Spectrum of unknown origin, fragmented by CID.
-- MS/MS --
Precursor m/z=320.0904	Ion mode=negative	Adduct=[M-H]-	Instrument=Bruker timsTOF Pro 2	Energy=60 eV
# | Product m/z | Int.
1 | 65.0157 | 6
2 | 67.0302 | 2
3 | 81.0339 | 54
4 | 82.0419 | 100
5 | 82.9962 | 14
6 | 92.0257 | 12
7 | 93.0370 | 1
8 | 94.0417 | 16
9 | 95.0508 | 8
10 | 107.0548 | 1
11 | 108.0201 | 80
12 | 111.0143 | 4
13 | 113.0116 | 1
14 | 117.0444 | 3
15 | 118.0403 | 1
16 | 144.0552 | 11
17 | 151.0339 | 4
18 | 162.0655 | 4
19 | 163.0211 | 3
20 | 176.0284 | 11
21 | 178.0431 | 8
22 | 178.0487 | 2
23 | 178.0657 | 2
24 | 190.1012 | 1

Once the [M-H]- adduct is accounted for, M = 320.0904 + 1.0073 = 321.0977 Da.
Of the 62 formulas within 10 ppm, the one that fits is C15H19N3OS2 (+2.2 ppm, RDBE 8).
Here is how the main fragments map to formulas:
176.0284 C8H6N3S-, loss of C7H12OS
144.0552 C8H6N3-, loss of C7H12OS2
108.0201 C4H2N3O-, loss of C11H16S2
95.0508 C6H7O-, loss of C9H11N3S2
94.0417 C4H4N3-, loss of C11H14OS2
92.0257 C4H2N3-, loss of C11H16OS2
82.9962 C4H3S-, loss of C11H15N3OS
82.0419 C3H4N3-, loss of C12H14OS2
81.0339 C5H5O-, loss of C10H13N3S2
What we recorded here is 2-(thian-4-yl)-N-{1-[(thiophen-3-yl)methyl]-1H-pyrazol-5-yl}acetamide, with formula C15H19N3OS2 and SMILES O=C(CC1CCSCC1)Nc1ccnn1Cc1ccsc1.
